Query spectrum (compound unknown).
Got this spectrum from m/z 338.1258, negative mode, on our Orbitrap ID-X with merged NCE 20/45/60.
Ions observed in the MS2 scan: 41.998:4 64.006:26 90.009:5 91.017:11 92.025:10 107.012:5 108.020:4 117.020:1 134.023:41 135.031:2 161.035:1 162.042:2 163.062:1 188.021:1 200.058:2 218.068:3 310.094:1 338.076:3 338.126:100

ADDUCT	[M-H]-
PRECURSOR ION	C17H16N5O3-
FRAGMENTS	134.023 C5H2N4O-, 41.998 CNO-
FORMULA	C17H17N5O3
RDBE	12
SMILES	CCOc1nccn2c(CNC(=O)c3ccc(C(C)=O)cc3)nnc12
